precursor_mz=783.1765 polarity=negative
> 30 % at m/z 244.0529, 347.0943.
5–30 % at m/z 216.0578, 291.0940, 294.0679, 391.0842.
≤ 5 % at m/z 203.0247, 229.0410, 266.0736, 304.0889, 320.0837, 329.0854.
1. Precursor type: [2M-H]-
2. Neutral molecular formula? C20H13FN4O4
3. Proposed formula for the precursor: C40H25F2N8O8-
4. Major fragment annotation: 294.0679 C16H9FN3O2-
5. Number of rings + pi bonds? 16
6. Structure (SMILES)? O=C1CCC2(C(=O)O)N1c1ccc(F)cc1-c1nc(=O)c(-c3ccccc3)nn12
7. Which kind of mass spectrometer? Bruker timsTOF Pro 2
8. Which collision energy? 40 eV
9. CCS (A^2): 269.2
